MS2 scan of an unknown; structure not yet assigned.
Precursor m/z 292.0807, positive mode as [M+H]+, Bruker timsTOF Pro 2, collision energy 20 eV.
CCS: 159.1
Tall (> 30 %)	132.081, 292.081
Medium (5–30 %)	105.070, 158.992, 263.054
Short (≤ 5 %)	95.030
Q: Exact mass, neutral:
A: 291.0729
Q: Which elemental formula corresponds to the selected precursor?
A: C15H15FNO2S+
Q: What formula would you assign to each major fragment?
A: 263.054 C14H12FO2S+; 158.992 C6H4FO2S+; 105.070 C8H9+
Q: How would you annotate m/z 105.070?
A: C8H9+
Q: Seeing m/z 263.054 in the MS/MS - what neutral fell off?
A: CH3N
Q: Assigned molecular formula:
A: C15H14FNO2S
Q: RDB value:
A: 9
Q: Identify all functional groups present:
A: sulfonamide, benzene ring, aryl fluoride
Q: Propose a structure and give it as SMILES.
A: O=S(=O)(c1cccc(F)c1)N1CCc2ccccc2C1
